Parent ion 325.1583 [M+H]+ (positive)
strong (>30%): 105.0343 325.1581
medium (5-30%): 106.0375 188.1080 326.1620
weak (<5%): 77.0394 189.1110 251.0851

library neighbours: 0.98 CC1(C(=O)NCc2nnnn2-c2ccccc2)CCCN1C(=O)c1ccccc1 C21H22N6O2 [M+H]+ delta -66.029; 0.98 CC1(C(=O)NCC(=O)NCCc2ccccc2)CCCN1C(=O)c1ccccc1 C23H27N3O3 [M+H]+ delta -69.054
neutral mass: 324.1508
candidate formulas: C16H24N2O3S (+0.8 ppm), C9H18F6N6 (+4.0 ppm), C14H29O4PS (-4.3 ppm), C16H24F4S (-7.6 ppm); 39 CHNOPSFCl formulas within 10 ppm
formula: C16H24N2O3S
fragments: 188.1080 C12H14NO+, 105.0343 C7H5O+, 77.0394 C6H5+
name: N-(1-benzoylpiperidin-3-yl)butane-1-sulfonamide
smiles: CCCCS(=O)(=O)NC1CCCN(C(=O)c2ccccc2)C1
instrument: Bruker timsTOF Pro 2
collision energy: 20 eV
ccs: 175.5
